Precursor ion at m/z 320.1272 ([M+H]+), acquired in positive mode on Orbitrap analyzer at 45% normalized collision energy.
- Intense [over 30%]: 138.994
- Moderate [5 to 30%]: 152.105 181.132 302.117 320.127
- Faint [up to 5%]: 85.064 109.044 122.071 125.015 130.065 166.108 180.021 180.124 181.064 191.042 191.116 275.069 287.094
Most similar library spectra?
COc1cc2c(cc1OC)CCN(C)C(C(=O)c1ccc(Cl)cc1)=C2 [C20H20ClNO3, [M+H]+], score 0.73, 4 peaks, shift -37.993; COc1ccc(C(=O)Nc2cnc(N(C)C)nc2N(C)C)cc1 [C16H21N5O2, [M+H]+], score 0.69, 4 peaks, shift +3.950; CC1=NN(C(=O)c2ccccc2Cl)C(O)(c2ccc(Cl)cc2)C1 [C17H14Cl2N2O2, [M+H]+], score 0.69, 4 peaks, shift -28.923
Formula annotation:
C15H18ClN5O
MS2 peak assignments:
302.117 C15H17ClN5+, 275.069 C13H12ClN4O+, 191.116 C9H13N5+, 181.132 C8H15N5+, 180.124 C8H14N5+, 152.105 C7H12N4+, 138.994 C7H4ClO+, 125.015 C7H6Cl+
Any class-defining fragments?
125.015 = chlorobenzyl
Report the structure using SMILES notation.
CN(C)c1ncc(NC(=O)c2ccccc2Cl)c(N(C)C)n1
